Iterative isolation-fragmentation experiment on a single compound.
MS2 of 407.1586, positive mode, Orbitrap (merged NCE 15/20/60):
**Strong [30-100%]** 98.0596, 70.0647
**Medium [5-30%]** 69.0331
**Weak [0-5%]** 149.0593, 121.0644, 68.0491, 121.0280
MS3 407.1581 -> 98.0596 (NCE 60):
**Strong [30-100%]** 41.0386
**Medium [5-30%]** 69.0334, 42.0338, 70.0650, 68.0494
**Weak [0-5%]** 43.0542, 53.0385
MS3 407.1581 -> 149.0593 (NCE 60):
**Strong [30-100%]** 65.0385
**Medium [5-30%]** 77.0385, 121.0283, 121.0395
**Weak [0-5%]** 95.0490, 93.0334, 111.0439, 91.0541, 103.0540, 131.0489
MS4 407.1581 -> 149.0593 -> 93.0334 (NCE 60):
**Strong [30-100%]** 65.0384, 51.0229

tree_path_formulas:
C21H22F3N2O3+ -(C16H14F3NO2)-> C5H8NO+
C21H22F3N2O3+ -(C12H13F3N2O)-> C9H9O2+ -(C3H4O)-> C6H5O+
Adduct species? [M+H]+
Provide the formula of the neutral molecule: C21H21F3N2O3
Molecular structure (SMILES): CCOc1ccccc1C(=O)N(CN1CCCC1=O)c1cccc(C(F)(F)F)c1
